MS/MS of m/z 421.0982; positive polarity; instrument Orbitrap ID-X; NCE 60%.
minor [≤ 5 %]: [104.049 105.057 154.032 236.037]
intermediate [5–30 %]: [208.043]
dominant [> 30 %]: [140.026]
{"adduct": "[M+H]+", "formula": "C20H21ClN2O4S", "fragments": "208.043 C10H10NO2S+, 154.032 C7H8NOS+, 140.026 C7H7ClN+", "rdbe": "11", "name": "ethyl 2-({[1-(4-chlorophenyl)-5-oxopyrrolidin-3-yl]carbonyl}amino)-4,5-dimethylthiophene-3-carboxylate", "smiles": "CCOC(=O)c1c(NC(=O)C2CC(=O)N(c3ccc(Cl)cc3)C2)sc(C)c1C"}
